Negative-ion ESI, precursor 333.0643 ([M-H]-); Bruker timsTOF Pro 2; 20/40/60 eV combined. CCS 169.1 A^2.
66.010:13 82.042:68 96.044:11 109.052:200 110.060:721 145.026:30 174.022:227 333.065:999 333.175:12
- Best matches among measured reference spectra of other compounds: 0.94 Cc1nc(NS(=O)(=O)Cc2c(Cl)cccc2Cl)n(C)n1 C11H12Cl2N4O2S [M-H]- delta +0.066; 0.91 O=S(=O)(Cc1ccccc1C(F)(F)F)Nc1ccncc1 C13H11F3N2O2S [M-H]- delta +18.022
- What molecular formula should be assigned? C12H13F3N4O2S
- What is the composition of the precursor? C12H12F3N4O2S-
- For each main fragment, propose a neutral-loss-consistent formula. 145.026 C7H4F3-; 109.052 C4H5N4-
- Compound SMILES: Cc1nc(NS(=O)(=O)Cc2ccccc2C(F)(F)F)n(C)n1
- Name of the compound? N-(1,3-dimethyl-1H-1,2,4-triazol-5-yl)-1-[2-(trifluoromethyl)phenyl]methanesulfonamide
